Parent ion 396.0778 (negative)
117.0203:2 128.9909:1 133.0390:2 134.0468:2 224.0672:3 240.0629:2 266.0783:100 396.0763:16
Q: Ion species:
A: [M-H]-
Q: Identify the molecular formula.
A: C18H13ClFN7O
Q: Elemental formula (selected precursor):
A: C18H12ClFN7O-
Q: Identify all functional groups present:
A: lactam; benzene ring; imidazole; pyrazole; pyrimidine; aryl fluoride; aryl chloride
Q: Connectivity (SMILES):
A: c12c(c(C)nn1-c1ncnc3nc[nH]c13)C(c1ccc(F)cc1Cl)CC(=O)N2
Q: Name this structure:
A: TM-N1324
Q: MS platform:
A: Orbitrap ID-X
Q: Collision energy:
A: 45% (normalized)
